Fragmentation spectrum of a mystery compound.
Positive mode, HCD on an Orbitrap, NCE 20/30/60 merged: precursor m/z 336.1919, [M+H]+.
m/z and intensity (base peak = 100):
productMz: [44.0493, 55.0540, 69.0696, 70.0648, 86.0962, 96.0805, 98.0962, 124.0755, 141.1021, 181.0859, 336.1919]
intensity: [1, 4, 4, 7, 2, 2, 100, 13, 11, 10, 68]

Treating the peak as [M+H]+ leaves a neutral of 336.1919 - 1.0073 = 335.1846 Da.
Note: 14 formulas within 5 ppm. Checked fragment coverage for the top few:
C17H25N3O4 +0.3 ppm, 100%
C10H25N9O2S -1.7 ppm, 100%
C12H26ClN7O2 +2.9 ppm, 100%
C11H26N7O3P +3.4 ppm, 100%
C10H22FN9O3 +5.0 ppm, 100%
Fragment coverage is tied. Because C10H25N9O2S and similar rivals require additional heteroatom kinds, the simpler C17H25N3O4 is chosen (+0.3 ppm; RDBE 7).
Major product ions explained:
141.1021 C7H13N2O+, loss of C10H13NO3
124.0755 C7H10NO+, loss of C10H16N2O3
98.0962 C6H12N+, loss of C11H14N2O4
70.0648 C4H8N+, loss of C13H18N2O4
69.0696 C5H9+, loss of C12H17N3O4
55.0540 C4H7+, loss of C13H19N3O4
Each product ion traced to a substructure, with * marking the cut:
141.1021 *NC(=O)CN1CCCCC1
124.0755 *C(=O)CN1CCCCC1
98.0962 *CN1CCCCC1
69.0696 *CCCCC*
Hit: 2-(1-piperidinyl)-N'-(3,4,5-trimethoxybenzylidene)acetohydrazide, C17H25N3O4, COc1cc(C=NNC(=O)CN2CCCCC2)cc(OC)c1OC
